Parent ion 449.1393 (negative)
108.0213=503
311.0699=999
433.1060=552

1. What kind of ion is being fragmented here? [M-H]-
2. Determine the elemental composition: C24H23ClN4O3
3. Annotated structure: COc1cc(OC)cc(C(=O)Nc2ccc(Cl)c(-c3nc4ccc(N(C)C)cc4[nH]3)c2)c1
4. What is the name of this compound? HhAntag
5. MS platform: Orbitrap ID-X
6. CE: NCE 45%
